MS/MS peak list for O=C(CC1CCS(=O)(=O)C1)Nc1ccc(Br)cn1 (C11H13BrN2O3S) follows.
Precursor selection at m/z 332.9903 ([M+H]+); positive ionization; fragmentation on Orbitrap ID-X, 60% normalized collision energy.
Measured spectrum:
41.0384[7%] [C3H5+] 56.0492[4%] [C3H6N+] 65.0383[3%] [C5H5+] 67.0539[54%] [C5H7+] 69.0696[46%] [C5H9+] 94.0523[19%] [C5H6N2+] 95.0237[5%] 97.0104[6%] 98.0962[8%] 133.0316[92%] [C5H9O2S+] 155.9443[8%] [C5H3BrN+] 161.0267[7%] [C6H9O3S+] 172.9710[100%] [C5H6BrN2+] 173.9550[28%] 210.9867[9%] [C8H8BrN2+] 238.9819[9%] [C9H8BrN2O+]
